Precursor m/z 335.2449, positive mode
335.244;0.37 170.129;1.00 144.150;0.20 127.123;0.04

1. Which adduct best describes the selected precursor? [M+H]+
2. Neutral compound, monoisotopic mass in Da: 334.2369
3. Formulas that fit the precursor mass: C11H30N10S (+0.2 ppm), C18H30N4O2 (+2.2 ppm), C17H35ClN2O2 (-3.2 ppm), C13H31ClN8 (+4.8 ppm); 13 CHNOPSFCl formulas within 10 ppm
4. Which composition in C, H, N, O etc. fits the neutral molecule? C18H30N4O2
5. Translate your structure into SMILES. O=C(NCC1CN(C)CCN1C)NC(C)COc1cccc(C)c1
6. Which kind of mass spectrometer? Bruker timsTOF Pro 2
7. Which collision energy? 20 eV
8. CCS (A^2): 182.0
